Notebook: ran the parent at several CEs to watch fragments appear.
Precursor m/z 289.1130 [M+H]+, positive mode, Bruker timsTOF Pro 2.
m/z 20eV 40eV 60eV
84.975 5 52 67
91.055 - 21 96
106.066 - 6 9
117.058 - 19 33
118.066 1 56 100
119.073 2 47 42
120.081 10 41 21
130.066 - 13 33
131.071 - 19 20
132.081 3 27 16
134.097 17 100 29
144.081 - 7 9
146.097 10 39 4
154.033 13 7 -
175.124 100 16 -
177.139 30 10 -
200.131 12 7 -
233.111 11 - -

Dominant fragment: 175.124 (C11H15N2+) at low energy, 118.066 (C8H8N+) at high energy.
FRAGMENTS: 177.139 C11H17N2+, 175.124 C11H15N2+, 146.097 C10H12N+, 134.097 C9H12N+, 132.081 C9H10N+, 131.071 C9H9N+, 130.066 C9H8N+, 120.081 C8H10N+
FORMULA: C14H16N4OS
SMILES: s1nncc1C(=O)N1CCN(c2ccccc2C)CC1
